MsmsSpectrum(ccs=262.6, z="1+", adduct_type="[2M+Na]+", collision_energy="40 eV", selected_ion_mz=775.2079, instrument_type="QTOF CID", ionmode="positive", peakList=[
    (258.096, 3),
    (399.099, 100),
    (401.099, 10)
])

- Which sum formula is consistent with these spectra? C18H20N2O5S
- Fragment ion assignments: 399.099 C18H20N2NaO5S+
